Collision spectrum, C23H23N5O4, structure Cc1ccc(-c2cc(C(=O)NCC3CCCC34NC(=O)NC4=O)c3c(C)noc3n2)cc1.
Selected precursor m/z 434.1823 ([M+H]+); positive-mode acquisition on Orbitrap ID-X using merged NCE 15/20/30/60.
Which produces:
tall (>30%)	79.054 [C6H7+] 166.065 254.092 [C14H12N3O2+] 255.076 268.108 [C15H14N3O2+] 290.092 [C17H12N3O2+] 332.139 [C20H18N3O2+] 434.182 [C23H24N5O4+]
medium (5-30%)	78.034 [C5H4N+] 81.070 [C6H9+] 95.049 [C6H7O+] 96.081 [C6H10N+] 106.029 [C6H4NO+] 176.045 [C8H6N3O2+] 209.071 [C13H9N2O+] 239.082 [C14H11N2O2+] 263.105 266.092 [C15H12N3O2+] 304.108 [C18H14N3O2+] 403.140 [C22H19N4O4+]
